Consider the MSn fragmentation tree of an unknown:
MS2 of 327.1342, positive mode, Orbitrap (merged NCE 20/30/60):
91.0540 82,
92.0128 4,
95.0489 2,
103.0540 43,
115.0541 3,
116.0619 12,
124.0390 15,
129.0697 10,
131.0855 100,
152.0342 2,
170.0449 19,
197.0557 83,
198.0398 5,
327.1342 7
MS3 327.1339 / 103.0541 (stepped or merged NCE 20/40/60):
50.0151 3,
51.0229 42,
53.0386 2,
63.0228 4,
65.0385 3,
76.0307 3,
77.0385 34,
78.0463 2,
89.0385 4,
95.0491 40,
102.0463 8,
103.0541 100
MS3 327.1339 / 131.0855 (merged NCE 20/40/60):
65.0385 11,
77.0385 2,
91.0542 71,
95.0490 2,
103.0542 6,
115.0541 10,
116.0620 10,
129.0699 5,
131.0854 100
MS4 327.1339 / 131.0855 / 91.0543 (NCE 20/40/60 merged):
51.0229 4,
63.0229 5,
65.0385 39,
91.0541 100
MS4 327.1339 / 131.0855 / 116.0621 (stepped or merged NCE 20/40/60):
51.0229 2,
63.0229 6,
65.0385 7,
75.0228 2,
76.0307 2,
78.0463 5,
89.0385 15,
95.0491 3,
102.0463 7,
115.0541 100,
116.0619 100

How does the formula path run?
C18H19N2O4+, minus C10H12N2O4 gives C8H7+
C18H19N2O4+, minus C8H8N2O4 gives C10H11+, minus C3H4 gives C7H7+
C18H19N2O4+, minus C8H8N2O4 gives C10H11+, minus CH3 gives C9H8+
Adduct	[M+H]+
Formula	C18H18N2O4
Smiles	COc1cc(C(=O)O)nc(C(=O)NCC2(c3ccccc3)CC2)c1
